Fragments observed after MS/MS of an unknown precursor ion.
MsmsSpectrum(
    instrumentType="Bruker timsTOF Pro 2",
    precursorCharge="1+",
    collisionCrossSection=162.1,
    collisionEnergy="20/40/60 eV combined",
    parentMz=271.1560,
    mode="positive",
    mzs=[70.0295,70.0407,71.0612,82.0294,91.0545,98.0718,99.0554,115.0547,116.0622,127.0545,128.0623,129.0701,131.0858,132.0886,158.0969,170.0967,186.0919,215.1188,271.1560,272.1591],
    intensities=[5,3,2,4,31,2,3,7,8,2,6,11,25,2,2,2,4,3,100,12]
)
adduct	[M+H]+
formula	C15H18N4O
groups	amide; benzene ring
smiles	CCn1nncc1C(=O)NCC1Cc2ccccc2C1
